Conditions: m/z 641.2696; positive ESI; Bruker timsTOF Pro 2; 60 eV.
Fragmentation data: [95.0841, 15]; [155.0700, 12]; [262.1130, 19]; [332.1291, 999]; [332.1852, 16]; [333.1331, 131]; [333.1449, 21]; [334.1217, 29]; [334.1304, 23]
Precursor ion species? [2M+Na]+. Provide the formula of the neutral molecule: C16H23NO3S. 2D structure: Cc1cccc(S(=O)(=O)NC2CCCC23CCOCC3)c1. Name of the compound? 3-methyl-N-{8-oxaspiro[4.5]decan-1-yl}benzene-1-sulfonamide.
